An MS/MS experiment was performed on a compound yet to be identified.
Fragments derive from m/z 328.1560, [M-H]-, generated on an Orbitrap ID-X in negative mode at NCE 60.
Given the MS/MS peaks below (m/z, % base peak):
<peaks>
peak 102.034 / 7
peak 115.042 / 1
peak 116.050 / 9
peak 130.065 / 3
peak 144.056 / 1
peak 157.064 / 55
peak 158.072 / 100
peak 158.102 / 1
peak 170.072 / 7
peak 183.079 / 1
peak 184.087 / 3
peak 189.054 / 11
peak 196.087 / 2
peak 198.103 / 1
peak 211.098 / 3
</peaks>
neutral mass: 329.1640
precursor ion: C20H18N5-
formula: C20H19N5
smiles: N#Cc1ccc(CN2CCCC2c2nc(-c3ccccc3)n[nH]2)cc1
